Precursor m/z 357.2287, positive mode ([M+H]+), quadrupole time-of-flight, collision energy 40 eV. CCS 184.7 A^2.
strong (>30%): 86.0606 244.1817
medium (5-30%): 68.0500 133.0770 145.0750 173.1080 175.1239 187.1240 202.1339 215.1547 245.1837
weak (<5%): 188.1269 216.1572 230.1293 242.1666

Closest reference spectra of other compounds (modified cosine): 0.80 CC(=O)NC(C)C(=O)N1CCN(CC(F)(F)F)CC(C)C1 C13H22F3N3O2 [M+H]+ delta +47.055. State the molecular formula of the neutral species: C20H28N4O2. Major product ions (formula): 244.1817 C15H22N3+; 187.1240 C12H15N2+; 86.0606 C4H8NO+. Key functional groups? amide, alcohol, secondary amine, benzene ring, piperidine, pyrrolidine, imidazole. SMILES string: CC(C)n1c(C2CCCN(C(=O)C3CC(O)CN3)C2)nc2ccccc21.
